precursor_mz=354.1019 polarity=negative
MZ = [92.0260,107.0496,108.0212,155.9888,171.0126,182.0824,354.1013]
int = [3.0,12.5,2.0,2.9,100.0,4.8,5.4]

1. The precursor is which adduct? [M-H]-
2. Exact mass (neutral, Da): 355.1090
3. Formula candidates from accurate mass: C16H21NO6S (+0.6 ppm), C11H19ClF5N3O2 (+1.6 ppm), C13H23Cl2N3O4 (+7.4 ppm); 83 CHNOPSFCl formulas within 10 ppm
4. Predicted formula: C16H21NO6S
5. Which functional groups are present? carboxylic acid; amide; sulfone; methoxy; benzene ring; pyrrolidine
6. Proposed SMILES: COc1ccc(S(=O)(=O)CC(C)C(=O)N2CCCC2C(=O)O)cc1
7. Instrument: Bruker timsTOF Pro 2
8. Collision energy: 20/40/60 eV combined
9. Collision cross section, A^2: 174.4
